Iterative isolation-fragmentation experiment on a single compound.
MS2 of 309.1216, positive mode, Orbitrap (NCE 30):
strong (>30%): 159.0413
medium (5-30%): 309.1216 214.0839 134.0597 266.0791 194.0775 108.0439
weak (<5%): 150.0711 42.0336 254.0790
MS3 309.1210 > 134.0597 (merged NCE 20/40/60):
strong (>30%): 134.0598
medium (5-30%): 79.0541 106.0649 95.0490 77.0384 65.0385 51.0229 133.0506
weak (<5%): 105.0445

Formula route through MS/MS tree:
C16H16F3N2O+ -(C8H8F3N)-> C8H8NO+
ADDUCT: [M+H]+
FORMULA: C16H15F3N2O
SMILES: FC(F)(F)c1ccccc1CN1CC(Oc2ccncc2)C1
